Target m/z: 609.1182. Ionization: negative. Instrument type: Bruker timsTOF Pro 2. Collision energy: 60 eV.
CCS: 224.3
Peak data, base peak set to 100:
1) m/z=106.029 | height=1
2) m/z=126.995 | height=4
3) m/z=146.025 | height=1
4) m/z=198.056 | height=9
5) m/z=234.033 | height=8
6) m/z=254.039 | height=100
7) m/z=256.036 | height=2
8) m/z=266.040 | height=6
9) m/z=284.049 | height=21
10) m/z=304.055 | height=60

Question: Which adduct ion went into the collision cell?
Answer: [2M-H]-
Question: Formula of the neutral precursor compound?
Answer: C13H14ClF2NO3
Question: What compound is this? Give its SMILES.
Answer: O=C(c1cc(O)ccc1Cl)N1CCC(F)(F)C(CO)C1
Question: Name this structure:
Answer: 4-chloro-3-[4,4-difluoro-3-(hydroxymethyl)piperidine-1-carbonyl]phenol
